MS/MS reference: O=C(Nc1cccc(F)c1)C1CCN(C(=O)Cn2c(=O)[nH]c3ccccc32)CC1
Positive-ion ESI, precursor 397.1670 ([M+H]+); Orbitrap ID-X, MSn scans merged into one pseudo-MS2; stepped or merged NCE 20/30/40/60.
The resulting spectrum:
55.0542:139 56.0494:140 65.0385:278 84.0806:324 92.0494:243 94.0650:82 112.0755:740 119.0602:688 147.0550:999 175.0503:157 223.1242:960 397.1672:98
